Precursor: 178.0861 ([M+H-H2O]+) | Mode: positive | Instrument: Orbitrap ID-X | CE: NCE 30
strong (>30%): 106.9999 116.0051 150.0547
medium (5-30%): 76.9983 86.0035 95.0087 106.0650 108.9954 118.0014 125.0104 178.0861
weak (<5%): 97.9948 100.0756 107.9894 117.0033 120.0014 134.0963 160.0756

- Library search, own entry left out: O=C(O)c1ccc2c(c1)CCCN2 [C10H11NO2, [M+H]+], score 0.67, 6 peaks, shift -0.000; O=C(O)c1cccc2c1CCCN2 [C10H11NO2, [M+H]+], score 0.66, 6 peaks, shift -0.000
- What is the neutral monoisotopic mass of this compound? 195.0895
- Formulas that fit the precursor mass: C8H15F2NS (+0.3 ppm), C10H13NO3 (-0.8 ppm), C5H14ClN5O (+3.6 ppm)
- what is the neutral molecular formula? C10H13NO3
- Write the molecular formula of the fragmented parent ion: C10H12NO2+
- Major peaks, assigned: 160.0756 C10H10NO+; 150.0547 C8H8NO2+; 106.0650 C7H8N+
- Proposed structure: O=C(O)c1ccc(CN2CCCC2)o1
